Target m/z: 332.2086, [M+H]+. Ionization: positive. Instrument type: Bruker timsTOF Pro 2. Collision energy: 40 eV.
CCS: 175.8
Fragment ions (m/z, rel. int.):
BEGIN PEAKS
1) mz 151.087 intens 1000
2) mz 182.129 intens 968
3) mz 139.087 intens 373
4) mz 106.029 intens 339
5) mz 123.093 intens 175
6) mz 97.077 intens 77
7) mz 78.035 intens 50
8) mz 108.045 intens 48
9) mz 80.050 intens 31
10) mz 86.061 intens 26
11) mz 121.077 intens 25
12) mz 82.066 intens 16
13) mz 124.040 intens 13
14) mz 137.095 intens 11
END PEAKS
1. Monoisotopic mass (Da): 331.2008
2. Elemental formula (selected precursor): C17H26N5O2+
3. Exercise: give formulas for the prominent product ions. 182.129 C9H16N3O+, 151.087 C8H11N2O+, 139.087 C7H11N2O+, 123.093 C7H11N2+, 108.045 C6H6NO+, 106.029 C6H4NO+, 97.077 C5H9N2+, 78.035 C5H4N+
4. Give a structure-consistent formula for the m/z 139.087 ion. C7H11N2O+
5. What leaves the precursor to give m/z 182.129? C8H10N2O
6. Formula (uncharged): C17H25N5O2
7. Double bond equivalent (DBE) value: 8
8. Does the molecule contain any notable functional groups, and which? amide, tertiary amine, morpholine, pyrazole
9. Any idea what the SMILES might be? [nH]1nc(C)c(C2COCCN2Cc2ccc(C(=O)N(C)C)[nH]2)c1C
